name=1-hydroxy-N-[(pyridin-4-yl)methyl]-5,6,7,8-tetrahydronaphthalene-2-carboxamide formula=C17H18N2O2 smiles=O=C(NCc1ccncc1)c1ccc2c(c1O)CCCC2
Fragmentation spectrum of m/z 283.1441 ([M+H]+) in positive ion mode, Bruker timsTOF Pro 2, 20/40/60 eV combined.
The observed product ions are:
80.050; I=59 | 91.054; I=6 | 92.050; I=6 |
107.050; I=3 | 109.076; I=100 | 119.085; I=3 |
132.057; I=3 | 175.076; I=34 | 283.145; I=88
Ion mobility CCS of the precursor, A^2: 176.5
